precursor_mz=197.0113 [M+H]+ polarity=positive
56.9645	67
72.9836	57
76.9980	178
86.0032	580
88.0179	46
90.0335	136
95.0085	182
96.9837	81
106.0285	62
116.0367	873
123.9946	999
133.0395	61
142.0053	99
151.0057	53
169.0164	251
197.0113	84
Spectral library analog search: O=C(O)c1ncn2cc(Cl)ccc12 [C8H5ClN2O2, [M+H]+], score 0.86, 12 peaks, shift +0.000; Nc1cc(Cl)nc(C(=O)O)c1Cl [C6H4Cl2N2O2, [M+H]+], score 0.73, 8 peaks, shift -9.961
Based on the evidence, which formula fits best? C8H5ClN2O2
Interpreted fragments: 169.0164 C7H6ClN2O+; 133.0395 C7H5N2O+; 116.0367 C7H4N2+
Structure, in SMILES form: c1ccn2nc(C(=O)O)cc2c1Cl
Instrument: Orbitrap ID-X
Which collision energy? NCE 60
